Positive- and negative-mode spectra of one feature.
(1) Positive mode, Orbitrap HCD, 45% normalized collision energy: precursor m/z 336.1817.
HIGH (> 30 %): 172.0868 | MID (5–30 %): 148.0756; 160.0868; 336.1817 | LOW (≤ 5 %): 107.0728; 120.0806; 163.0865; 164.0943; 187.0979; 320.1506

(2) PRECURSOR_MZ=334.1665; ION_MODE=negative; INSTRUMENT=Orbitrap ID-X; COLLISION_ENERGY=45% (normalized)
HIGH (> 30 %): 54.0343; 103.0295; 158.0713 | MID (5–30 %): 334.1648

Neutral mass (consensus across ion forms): 335.1744 from 336.1817 as [M+H]+; 335.1738 from 334.1665 as [M-H]-
1. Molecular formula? C19H21N5O
2. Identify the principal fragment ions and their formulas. from the [M+H]+ precursor, 172.0868 C10H10N3+, 160.0868 C9H10N3+, 148.0756 C9H10NO+
3. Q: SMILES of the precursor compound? c1(-c2cccnc2)cc(CNC(=O)c2cccc(N(C)C)c2)n(C)n1
